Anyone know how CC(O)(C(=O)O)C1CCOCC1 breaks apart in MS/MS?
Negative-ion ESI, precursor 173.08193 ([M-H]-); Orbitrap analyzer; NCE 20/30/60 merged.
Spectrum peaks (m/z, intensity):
Major [30-100%]	127.07610 [C7H11O2-]; 173.08149 [C8H13O4-]
Moderate [5-30%]	59.01336 [C2H3O2-]; 97.06547 [C6H9O-]
Minor [0-5%]	41.00285 [C2HO-]; 155.07102 [C8H11O3-]
